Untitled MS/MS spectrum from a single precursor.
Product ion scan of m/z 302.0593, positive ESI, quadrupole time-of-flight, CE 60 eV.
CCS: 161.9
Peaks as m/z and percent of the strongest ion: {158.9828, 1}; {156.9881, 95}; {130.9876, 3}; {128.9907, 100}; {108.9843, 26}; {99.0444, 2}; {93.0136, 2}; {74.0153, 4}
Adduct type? [M+H]+. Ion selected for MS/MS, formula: C13H14ClFNO4+. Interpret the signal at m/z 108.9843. C6H2Cl+. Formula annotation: C13H13ClFNO4. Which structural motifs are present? carboxylic acid, amide, benzene ring, aryl fluoride, aryl chloride. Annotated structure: O=C(NC1(C(=O)O)CCOCC1)c1cc(Cl)ccc1F.
